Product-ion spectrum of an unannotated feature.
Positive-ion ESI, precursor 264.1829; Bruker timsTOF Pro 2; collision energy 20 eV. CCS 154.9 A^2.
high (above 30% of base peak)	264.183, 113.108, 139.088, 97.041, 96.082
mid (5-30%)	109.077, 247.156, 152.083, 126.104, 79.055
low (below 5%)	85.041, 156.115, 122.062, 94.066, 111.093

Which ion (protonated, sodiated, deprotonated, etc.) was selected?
[M+H]+
Candidate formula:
C13H21N5O
Any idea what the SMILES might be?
Cn1nccc1CCNC(=O)N1CC2CCC2(N)C1
Compound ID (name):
rac-(1R,5S)-1-amino-N-[2-(1-methyl-1H-pyrazol-5-yl)ethyl]-3-azabicyclo[3.2.0]heptane-3-carboxamide
